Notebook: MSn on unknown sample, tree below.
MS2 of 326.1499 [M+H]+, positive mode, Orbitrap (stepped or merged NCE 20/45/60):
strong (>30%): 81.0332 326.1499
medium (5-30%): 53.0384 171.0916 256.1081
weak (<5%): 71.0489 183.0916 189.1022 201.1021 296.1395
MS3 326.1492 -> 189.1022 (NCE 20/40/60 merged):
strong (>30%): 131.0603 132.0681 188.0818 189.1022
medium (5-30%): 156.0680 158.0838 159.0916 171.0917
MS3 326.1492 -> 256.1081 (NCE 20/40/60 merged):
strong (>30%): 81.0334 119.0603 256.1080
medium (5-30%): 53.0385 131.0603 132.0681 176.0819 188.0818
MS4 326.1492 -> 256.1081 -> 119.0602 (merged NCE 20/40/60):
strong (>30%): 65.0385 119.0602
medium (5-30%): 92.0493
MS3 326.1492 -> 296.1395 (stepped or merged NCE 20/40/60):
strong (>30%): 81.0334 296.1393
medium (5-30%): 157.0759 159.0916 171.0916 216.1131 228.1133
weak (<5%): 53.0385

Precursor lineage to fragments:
C18H20N3O3+ -(C7H7NO2)-> C11H13N2O+
C18H20N3O3+ -(C4H6O)-> C14H14N3O2+ -(C7H7NO2)-> C7H7N2+
C18H20N3O3+ -(CH2O)-> C17H18N3O2+
Question: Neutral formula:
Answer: C18H19N3O3
Question: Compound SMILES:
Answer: O=C(Cn1c(C2CCCO2)nc2ccccc21)NCc1ccco1
